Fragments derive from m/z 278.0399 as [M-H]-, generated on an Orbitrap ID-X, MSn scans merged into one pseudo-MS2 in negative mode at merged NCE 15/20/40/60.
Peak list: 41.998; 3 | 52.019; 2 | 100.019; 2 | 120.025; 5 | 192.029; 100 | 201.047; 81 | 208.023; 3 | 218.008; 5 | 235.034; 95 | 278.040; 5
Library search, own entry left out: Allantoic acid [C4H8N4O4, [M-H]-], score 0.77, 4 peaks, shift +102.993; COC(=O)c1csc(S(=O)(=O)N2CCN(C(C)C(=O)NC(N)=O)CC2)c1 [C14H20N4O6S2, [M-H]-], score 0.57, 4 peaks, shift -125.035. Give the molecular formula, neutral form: C12H10FN3O2S. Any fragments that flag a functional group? 41.998 = cyanate. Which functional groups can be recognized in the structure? amide, urea, benzene ring, thiophene, aryl fluoride. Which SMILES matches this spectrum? NC(=O)Nc1sc(-c2ccc(F)cc2)cc1C(N)=O. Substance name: TPCA-1.
